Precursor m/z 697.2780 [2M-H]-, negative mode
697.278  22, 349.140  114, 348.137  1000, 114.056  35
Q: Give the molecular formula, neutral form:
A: C20H19N3O3
Q: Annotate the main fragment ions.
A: 348.137 C20H18N3O3-; 114.056 C5H8NO2-
Q: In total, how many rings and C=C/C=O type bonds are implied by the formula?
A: 13
Q: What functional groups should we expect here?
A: carboxylic acid, nitrile, urea, benzene ring, pyrrolidine
Q: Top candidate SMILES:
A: N#Cc1ccccc1-c1ccc(CNC(=O)N2CCC(C(=O)O)C2)cc1
Q: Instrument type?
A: Bruker timsTOF Pro 2
Q: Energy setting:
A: 20 eV
Q: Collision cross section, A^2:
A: 249.9
